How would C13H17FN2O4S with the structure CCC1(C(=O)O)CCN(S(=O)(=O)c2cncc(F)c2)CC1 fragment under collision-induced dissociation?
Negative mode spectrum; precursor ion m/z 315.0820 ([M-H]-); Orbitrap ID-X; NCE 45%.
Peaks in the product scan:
63.9622 <0.065>
64.9698 <0.201>
96.0251 <0.508>
110.0408 <0.757>
111.0361 <0.105>
159.9872 <0.912>
174.9982 <0.260>
237.1046 <1.000>
271.0927 <0.139>
